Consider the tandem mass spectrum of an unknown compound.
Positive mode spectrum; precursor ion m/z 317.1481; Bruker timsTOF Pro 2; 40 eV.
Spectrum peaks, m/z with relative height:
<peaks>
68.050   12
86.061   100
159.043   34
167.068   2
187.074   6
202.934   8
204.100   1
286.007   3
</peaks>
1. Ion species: [M+H]+
2. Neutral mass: 316.1399
3. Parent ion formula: C15H20F3N2O2+
4. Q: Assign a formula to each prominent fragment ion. 187.074 C10H10F3+; 159.043 C8H6F3+; 86.061 C4H8NO+; 68.050 C4H6N+
5. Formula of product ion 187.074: C10H10F3+
6. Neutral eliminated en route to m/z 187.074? C5H10N2O2
7. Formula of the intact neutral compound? C15H19F3N2O2
8. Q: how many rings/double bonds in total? 6
9. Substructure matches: amide, alcohol, secondary amine, benzene ring, pyrrolidine, trifluoromethyl
10. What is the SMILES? CC(Cc1ccc(C(F)(F)F)cc1)NC(=O)C1CC(O)CN1
